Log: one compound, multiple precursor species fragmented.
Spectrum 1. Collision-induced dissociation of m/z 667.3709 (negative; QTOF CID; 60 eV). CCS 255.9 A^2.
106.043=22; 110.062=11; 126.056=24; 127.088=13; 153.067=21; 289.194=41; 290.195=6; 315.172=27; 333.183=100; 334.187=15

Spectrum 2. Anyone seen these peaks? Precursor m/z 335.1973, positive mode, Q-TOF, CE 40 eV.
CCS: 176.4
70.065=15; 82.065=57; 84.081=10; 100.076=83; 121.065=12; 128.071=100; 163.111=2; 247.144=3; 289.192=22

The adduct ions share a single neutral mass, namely 334.1891 from 667.3709 as [2M-H]-, 334.1900 from 335.1973 as [M+H]+.
Q: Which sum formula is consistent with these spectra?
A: C18H26N2O4
Q: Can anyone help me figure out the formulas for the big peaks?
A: from the [2M-H]- precursor, 333.183 C18H25N2O4-, 315.172 C18H23N2O3-, 289.194 C17H25N2O2-, 153.067 C7H9N2O2-, 126.056 C6H8NO2-
Q: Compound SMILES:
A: CC(C)Oc1ccc(CCNC(=O)CN2CCCC2C(=O)O)cc1
